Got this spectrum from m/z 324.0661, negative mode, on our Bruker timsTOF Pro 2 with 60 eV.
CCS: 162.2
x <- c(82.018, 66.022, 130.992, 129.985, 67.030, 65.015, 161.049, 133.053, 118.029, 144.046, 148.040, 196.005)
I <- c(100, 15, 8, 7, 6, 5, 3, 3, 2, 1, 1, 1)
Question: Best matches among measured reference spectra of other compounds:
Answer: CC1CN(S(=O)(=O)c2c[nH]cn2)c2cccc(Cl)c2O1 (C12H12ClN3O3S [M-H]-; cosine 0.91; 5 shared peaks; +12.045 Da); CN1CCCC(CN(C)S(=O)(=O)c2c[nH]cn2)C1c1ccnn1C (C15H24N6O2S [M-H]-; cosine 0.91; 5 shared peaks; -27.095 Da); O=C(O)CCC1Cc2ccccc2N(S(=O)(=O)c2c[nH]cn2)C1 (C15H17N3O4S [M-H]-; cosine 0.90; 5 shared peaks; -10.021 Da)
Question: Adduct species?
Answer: [M-H]-
Question: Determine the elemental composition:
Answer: C13H15N3O5S
Question: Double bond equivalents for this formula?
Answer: 8
Question: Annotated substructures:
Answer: carboxylic acid; methoxy; aniline nitrogen; sulfonamide; benzene ring; imidazole
Question: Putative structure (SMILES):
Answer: COc1ccc(CCC(=O)O)cc1NS(=O)(=O)c1c[nH]cn1
